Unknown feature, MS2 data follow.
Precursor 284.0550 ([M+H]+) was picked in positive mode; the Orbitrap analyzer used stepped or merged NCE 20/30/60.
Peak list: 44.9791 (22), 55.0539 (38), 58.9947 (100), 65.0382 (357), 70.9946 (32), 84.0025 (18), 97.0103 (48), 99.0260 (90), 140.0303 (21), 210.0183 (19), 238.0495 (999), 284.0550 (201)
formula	C13H11F2NO2S
smiles	CC(C)(C(=O)O)c1csc(-c2c(F)cccc2F)n1
